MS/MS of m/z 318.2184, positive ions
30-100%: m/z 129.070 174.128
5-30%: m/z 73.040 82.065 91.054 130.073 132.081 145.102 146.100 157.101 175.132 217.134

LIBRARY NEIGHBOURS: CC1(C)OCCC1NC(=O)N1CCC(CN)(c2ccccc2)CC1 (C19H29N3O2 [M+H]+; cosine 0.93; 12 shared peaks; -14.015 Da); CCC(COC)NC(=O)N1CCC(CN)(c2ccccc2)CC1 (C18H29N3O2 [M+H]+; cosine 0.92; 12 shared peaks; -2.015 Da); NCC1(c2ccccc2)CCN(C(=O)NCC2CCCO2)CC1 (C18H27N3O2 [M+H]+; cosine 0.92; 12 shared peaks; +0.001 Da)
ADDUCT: [M+H]+
FORMULA: C18H27N3O2
PRECURSOR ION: C18H28N3O2+
RDBE: 7
GROUPS: primary amine, urea, benzene ring, piperidine
SMILES: NCC1(c2ccccc2)CCN(C(=O)NC2CCCOC2)CC1
INSTRUMENT: Bruker timsTOF Pro 2
COLLISION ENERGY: 40 eV
CCS: 178.3
